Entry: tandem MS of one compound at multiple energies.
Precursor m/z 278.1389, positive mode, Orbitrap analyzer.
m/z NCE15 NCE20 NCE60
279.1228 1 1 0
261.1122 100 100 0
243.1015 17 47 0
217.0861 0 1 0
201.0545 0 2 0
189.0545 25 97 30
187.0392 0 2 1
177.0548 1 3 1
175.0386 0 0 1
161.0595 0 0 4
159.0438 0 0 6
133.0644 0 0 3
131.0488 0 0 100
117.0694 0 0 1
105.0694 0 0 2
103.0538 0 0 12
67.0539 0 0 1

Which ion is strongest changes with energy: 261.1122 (C15H17O4+) at the low end, 131.0488 (C9H7O+) at the high end.
Adduct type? [M+NH4]+
What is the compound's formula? C15H16O4
Ontology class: Phenylpropanoids and polyketides / Coumarins and derivatives
Anyone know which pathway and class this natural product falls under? Shikimates and Phenylpropanoids; Coumarins; Simple coumarins
What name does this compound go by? Isomeranzin
Structure, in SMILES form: COc1ccc2ccc(=O)oc2c1CC(=O)C(C)C
